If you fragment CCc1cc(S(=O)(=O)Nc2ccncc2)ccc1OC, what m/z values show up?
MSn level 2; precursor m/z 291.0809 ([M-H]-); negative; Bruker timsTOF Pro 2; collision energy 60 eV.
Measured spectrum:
[[93.0460, 100] [197.0721, 55] [92.0388, 52] [93.0349, 24] [121.0293, 22] [120.0576, 18] [195.0565, 14] [167.0625, 13]]
Collision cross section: 169.3
